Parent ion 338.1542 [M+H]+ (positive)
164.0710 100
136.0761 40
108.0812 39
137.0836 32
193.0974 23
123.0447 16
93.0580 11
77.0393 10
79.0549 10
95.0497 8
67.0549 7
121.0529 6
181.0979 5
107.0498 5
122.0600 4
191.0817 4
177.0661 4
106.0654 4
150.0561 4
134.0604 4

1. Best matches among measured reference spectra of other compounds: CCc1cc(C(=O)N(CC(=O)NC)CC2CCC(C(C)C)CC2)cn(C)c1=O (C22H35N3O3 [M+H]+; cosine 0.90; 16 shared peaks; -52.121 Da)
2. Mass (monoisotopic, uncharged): 337.1460
3. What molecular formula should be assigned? C16H23N3O3S
4. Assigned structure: CCc1cc(C(=O)N(CC(=O)NC)CC2CSC2)cn(C)c1=O
5. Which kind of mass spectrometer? Bruker timsTOF Pro 2
6. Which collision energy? 60 eV
7. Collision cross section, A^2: 184.1
